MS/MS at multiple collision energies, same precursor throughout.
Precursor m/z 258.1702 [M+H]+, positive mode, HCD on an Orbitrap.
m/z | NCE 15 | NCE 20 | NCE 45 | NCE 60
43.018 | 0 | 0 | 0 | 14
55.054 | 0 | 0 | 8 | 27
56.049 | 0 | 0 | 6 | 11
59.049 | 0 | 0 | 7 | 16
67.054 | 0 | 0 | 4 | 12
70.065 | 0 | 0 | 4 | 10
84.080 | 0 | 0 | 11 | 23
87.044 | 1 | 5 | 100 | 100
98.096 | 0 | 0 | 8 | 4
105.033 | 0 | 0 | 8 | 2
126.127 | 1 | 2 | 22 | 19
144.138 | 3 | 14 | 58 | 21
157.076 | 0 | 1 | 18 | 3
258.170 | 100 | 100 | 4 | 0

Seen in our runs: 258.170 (C13H24NO4+) tops the low-energy scan, 87.044 (C4H7O2+) tops the high-energy scan.
fragments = 144.138 C8H18NO+; 126.127 C8H16N+; 87.044 C4H7O2+; 84.080 C5H10N+; 70.065 C4H8N+; 67.054 C5H7+; 59.049 C3H7O+; 56.049 C3H6N+
formula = C13H23NO4
smiles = C1OCCOC1C(=O)N1CCC(CC)(CO)CC1
